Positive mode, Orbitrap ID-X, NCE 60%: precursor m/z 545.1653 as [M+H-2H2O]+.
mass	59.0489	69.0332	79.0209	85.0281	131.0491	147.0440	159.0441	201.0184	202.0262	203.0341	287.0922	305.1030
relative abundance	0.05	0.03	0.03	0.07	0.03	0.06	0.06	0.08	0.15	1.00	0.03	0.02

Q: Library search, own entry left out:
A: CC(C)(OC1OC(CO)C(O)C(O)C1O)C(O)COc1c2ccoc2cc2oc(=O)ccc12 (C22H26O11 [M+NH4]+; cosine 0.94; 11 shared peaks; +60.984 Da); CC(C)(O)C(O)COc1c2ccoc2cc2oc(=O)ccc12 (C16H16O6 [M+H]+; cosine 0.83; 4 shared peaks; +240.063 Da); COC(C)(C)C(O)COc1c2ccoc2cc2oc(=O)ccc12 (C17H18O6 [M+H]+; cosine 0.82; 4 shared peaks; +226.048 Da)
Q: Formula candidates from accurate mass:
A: C27H32O14 (-0.1 ppm), C30H31ClFN4O3P (-2.6 ppm), C15H34FN10O7PS2 (+2.8 ppm), C26H39Cl2FN2O3S2 (+4.9 ppm); 381 CHNOPSFCl formulas within 5 ppm
Q: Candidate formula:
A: C27H32O14
Q: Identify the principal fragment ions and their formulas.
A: 203.0341 C11H7O4+, 202.0262 C11H6O4+, 201.0184 C11H5O4+, 159.0441 C10H7O2+, 147.0440 C9H7O2+, 85.0281 C4H5O2+, 59.0489 C3H7O+
Q: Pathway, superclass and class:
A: Shikimates and Phenylpropanoids > Flavonoids > Flavanones
Q: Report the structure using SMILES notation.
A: CC1OC(OCC2OC(Oc3cc(O)c4c(c3)OC(c3ccc(O)cc3)CC4=O)C(O)C(O)C2O)C(O)C(O)C1O
Q: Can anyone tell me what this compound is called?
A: Naringenin-7-O-rutinoside
Q: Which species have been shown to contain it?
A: Citrus reticulata, Citrus deliciosa, Citrus unshiu, Citrus maxima, among others
